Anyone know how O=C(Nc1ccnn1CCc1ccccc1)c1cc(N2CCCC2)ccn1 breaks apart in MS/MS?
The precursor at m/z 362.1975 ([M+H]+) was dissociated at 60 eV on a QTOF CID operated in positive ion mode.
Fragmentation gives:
strong (>30%): 147.0922 [C9H11N2+]
medium (5-30%): 105.0454 [C6H5N2+] 105.0704 [C8H9+] 119.0622 [C7H7N2+] 120.0815 130.0658 [C9H8N+] 132.0688 [C8H8N2+]
